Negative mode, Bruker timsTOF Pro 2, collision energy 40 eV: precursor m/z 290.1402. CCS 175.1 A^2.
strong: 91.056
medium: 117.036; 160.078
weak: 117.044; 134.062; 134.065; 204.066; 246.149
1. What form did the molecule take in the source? [M-H]-
2. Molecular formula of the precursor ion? C16H20NO4-
3. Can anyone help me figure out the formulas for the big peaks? 204.066 C11H10NO3-; 160.078 C10H10NO-; 134.062 C8H8NO-; 117.036 C8H5O-; 91.056 C7H7-
4. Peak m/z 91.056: C7H7-
5. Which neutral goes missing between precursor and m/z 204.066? C5H10O
6. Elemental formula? C16H21NO4
7. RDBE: 7
8. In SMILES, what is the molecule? CC(C)OC1(C)CC1NC(=O)Cc1ccc(C(=O)O)cc1
